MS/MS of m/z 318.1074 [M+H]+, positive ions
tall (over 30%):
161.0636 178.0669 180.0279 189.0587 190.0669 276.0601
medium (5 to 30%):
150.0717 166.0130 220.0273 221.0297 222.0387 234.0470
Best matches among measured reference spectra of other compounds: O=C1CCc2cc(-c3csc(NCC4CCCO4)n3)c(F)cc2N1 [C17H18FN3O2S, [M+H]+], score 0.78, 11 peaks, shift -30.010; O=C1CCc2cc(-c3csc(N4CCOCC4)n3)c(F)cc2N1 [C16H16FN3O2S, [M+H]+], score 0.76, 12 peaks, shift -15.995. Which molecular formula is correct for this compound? C16H16FN3OS. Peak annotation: 276.0601 C13H11FN3OS+, 221.0297 C14H7NS+. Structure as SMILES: O=C1CCc2cc(-c3csc(N4CCCC4)n3)c(F)cc2N1. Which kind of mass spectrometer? Bruker timsTOF Pro 2. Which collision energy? 60 eV. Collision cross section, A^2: 174.6.
